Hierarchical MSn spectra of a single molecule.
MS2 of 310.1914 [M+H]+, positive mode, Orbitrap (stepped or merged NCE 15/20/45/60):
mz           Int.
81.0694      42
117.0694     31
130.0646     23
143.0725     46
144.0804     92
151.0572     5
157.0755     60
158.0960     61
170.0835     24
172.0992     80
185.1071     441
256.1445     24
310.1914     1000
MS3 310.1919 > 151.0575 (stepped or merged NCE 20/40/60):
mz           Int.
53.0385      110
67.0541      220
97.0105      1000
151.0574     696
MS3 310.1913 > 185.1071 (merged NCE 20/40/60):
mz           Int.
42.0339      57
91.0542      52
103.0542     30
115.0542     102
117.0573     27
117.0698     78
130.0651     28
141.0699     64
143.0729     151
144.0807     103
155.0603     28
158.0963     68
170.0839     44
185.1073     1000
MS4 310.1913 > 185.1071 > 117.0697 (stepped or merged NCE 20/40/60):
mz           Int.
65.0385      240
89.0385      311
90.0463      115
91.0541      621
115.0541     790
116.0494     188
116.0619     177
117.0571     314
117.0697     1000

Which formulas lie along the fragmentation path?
C19H24N3O+ -(C7H11NO)-> C12H13N2+
- Chemical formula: C19H23N3O
- Enter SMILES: c1(CCNC(=O)C2CC=CCC2)ccc(-c2ccnn2C)cc1
